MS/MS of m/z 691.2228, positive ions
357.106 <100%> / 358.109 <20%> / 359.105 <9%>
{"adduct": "[2M+Na]+", "formula": "C14H20F2N2O3S", "instrument": "Bruker timsTOF Pro 2", "collision_energy": "40 eV", "ccs": "241.2"}
